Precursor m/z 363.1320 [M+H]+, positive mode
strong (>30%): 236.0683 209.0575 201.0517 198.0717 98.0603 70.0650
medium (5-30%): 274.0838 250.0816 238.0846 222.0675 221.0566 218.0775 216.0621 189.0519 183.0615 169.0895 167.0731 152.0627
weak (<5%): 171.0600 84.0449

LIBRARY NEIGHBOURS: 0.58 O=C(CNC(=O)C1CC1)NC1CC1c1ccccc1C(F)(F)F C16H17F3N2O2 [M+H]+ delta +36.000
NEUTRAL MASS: 362.1242
CANDIDATE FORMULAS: C19H17F3N2O2 (+1.4 ppm), C24H20ClF (+2.7 ppm), C12H23FO11 (+6.3 ppm), C10H19FN10S2 (+7.6 ppm), C17H19FN4O2S (+9.5 ppm); 109 CHNOPSFCl formulas within 10 ppm
FORMULA: C19H17F3N2O2
PRECURSOR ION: C19H18F3N2O2+
GROUPS: amide; lactam; benzene ring; trifluoromethyl
SMILES: FC(F)(F)c1cc(NC(=O)C2CCC(=O)NC2)ccc1-c1ccccc1
INSTRUMENT: Bruker timsTOF Pro 2
COLLISION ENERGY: 60 eV
CCS: 193.9
